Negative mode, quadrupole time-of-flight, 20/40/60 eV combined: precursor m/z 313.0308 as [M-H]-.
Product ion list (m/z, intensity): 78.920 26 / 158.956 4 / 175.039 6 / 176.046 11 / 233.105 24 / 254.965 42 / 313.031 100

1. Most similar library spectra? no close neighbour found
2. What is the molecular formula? C11H15BrN4O2
3. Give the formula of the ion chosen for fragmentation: C11H14BrN4O2-
4. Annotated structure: Cc1n[nH]c(C(=O)N2CCCNC(=O)C2C)c1Br
